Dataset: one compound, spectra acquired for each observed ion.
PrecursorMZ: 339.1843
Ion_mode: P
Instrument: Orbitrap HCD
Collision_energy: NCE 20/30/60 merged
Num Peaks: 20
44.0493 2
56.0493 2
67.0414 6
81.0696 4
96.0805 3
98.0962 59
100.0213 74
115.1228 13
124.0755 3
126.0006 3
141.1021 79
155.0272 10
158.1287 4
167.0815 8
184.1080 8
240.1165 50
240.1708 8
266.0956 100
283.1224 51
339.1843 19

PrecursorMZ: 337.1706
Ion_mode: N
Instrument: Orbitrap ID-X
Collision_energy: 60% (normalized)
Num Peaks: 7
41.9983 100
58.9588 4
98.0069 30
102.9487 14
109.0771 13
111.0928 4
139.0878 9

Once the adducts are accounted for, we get 338.1770 from 339.1843 as [M+H]+, 338.1779 from 337.1706 as [M-H]-.
Assigned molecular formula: C16H26N4O2S
For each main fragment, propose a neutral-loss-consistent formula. from the [M-H]- precursor, 139.0878 C7H11N2O-, 111.0928 C6H11N2-, 109.0771 C6H9N2-, 98.0069 C4H4NS-, 41.9983 CNO-
Predicted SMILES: CC(C)(C)NC(=O)N1CCC(CNC(=O)Nc2cccs2)CC1
